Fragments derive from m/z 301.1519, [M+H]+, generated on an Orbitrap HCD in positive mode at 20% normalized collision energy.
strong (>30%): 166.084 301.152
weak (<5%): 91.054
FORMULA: C15H19F3N2O
FRAGMENTS: 166.084 C7H11F3N+
SMILES: O=C(CN1CCC(C(F)(F)F)CC1)NCc1ccccc1
NAME: N-benzyl-2-[4-(trifluoromethyl)piperidin-1-yl]acetamide
